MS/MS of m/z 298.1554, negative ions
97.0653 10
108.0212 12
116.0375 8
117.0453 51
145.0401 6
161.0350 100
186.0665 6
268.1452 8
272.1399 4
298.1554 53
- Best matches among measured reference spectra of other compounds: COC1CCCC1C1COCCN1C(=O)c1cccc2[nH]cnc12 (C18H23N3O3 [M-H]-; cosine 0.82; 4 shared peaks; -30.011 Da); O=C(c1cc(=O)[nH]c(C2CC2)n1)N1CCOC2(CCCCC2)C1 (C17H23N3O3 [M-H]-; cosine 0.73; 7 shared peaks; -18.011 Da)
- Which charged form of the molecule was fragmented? [M-H]-
- What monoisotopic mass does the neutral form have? 299.1634
- Formula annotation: C17H21N3O2
- Determine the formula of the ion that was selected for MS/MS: C17H20N3O2-
- Annotate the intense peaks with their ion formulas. 268.1452 C16H18N3O-, 186.0665 C10H8N3O-, 117.0453 C7H5N2-, 116.0375 C7H4N2-, 97.0653 C6H9O-
- Total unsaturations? 9
- Assigned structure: O=C(c1cccc2[nH]cnc12)N1CCOCC2(CCCC2)C1
- MS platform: Orbitrap ID-X
- Collision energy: NCE 45%
